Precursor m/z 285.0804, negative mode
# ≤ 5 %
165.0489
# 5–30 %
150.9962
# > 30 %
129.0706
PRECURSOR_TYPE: [M-H]-. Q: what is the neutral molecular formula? C16H15ClN2O. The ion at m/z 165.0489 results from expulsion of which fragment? C6H4N2O. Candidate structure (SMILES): O=C(Nc1ccncc1)C1(c2ccccc2Cl)CCC1. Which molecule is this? 1-(2-chlorophenyl)-N-(pyridin-4-yl)cyclobutane-1-carboxamide. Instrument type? Bruker timsTOF Pro 2. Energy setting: 40 eV.
